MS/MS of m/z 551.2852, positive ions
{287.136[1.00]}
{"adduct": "[2M+Na]+", "formula": "C14H20N2O3", "instrument": "Bruker timsTOF Pro 2", "collision_energy": "stepped 20/40/60 eV", "ccs": "225.9"}
